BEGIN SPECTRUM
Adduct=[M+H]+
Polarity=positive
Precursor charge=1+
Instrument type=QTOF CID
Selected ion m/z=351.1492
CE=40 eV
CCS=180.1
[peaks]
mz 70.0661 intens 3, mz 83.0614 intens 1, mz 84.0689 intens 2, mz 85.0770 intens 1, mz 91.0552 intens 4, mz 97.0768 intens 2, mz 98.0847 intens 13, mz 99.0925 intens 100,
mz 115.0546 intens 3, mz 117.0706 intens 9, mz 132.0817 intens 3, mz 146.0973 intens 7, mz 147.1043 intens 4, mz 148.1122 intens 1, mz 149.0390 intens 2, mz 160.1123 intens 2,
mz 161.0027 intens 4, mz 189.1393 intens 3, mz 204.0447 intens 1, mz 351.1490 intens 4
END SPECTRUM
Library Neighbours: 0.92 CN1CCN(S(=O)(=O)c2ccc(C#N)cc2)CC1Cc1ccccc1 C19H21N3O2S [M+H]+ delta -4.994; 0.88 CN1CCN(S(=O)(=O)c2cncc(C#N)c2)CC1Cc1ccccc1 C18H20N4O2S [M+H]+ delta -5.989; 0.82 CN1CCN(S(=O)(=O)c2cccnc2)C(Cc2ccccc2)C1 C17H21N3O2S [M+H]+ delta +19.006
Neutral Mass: 350.1413
Formula: C16H22N4O3S
Groups: tertiary amine; sulfonamide; benzene ring; piperazine
Smiles: Cc1onc(N)c1S(=O)(=O)N1CCN(C)C(Cc2ccccc2)C1
